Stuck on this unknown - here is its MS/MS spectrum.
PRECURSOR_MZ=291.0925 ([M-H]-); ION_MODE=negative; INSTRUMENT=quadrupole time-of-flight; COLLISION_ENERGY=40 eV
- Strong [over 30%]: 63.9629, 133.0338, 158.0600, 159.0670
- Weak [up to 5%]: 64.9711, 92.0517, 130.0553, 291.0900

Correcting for [M-H]-, the parent compound comes out at 291.0925 + 1.0073 = 292.0998 Da.
Within 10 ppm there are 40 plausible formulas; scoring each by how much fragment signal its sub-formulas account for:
C13H16N4O2S +1.3 ppm, 100%
C12H20O6S +5.9 ppm, 99%
C7H18F2N4O4S -6.5 ppm, 80%
Fragments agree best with C13H16N4O2S, which has 8 rings plus double bonds and a +1.3 ppm error.
Fragment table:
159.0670 C8H7N4-, loss of C5H8O2S
133.0338 C5H9O2S-, loss of C8H6N4
63.9629 O2S-, loss of C13H15N4
Candidate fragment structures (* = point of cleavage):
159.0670 *Nc1cc(-c2ccncc2)n[nH]1
133.0338 *S(=O)(=O)CCC1CC1
We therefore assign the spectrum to O=S(=O)(CCC1CC1)Nc1cc(-c2ccncc2)n[nH]1, a compound of formula C13H16N4O2S.
Isomers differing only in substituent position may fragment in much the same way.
